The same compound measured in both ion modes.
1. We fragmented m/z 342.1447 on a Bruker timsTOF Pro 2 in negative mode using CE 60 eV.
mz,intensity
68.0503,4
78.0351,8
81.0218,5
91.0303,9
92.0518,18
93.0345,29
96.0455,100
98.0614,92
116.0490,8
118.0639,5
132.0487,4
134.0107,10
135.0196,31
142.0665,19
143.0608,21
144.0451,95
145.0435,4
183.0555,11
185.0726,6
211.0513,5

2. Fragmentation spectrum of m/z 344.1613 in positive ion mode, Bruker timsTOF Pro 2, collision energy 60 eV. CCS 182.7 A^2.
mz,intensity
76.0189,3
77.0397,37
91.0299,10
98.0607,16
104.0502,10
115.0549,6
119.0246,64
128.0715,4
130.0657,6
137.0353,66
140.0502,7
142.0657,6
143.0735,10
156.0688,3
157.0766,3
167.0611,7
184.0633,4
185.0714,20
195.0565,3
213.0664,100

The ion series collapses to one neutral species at 343.1520 from 342.1447 as [M-H]-, 343.1540 from 344.1613 as [M+H]+.
- Formula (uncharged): C18H21N3O4
- Identify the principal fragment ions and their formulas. from the [M-H]- precursor, 142.0665 C10H8N-, 135.0196 C6H3N2O2-, 98.0614 C5H8NO-, 96.0455 C5H6NO-, 93.0345 C6H5O-
- What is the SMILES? COCC1COCCN1C(=O)Nc1ccnc(Oc2ccccc2)c1
